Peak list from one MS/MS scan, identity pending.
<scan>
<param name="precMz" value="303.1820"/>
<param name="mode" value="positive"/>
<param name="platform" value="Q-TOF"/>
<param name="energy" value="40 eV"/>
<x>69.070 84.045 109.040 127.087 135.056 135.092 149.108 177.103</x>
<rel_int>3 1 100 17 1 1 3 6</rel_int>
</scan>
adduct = [M+H]+
precursor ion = C16H23N4O2+
fragments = 177.103 C10H13N2O+, 127.087 C6H11N2O+, 109.040 C5H5N2O+, 69.070 C5H9+
formula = C16H22N4O2
groups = amide, pyrazole
name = 1-(1-cyclopropylethyl)-N,5-dimethyl-N-[(5-methyl-1,2-oxazol-3-yl)methyl]-1H-pyrazole-3-carboxamide
smiles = n1(C(C)C2CC2)nc(C(=O)N(C)Cc2cc(C)on2)cc1C
